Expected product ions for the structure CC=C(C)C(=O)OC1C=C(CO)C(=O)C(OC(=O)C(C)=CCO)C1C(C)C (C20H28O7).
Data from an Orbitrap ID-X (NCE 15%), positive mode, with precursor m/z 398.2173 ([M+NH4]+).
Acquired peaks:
55.0540	3
71.0488	19
83.0488	36
99.0437	39
123.0437	6
137.0961	3
165.0911	16
235.1330	3
247.1329	26
263.1278	64
265.1435	100
281.1384	6
